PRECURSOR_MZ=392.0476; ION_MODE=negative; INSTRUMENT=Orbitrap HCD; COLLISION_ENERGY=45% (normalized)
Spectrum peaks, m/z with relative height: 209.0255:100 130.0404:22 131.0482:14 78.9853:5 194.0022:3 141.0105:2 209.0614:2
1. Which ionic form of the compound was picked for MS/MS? [M-H]-
2. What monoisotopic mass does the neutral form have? 393.0550
3. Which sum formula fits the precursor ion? C17H15ClN3O4S-
4. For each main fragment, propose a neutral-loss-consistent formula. 131.0482 C7H5N3-; 130.0404 C7H4N3-; 78.9853 CH3O2S-
5. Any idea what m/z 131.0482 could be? C7H5N3-
6. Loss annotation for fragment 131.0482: C10H10ClO4S
7. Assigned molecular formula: C17H16ClN3O4S
8. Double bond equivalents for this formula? 11
9. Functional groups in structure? aniline nitrogen, sulfonamide, benzene ring, aryl chloride
10. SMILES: Cc1cc(Cl)ccc1OCc1nc(-c2ccc(NS(C)(=O)=O)cc2)no1
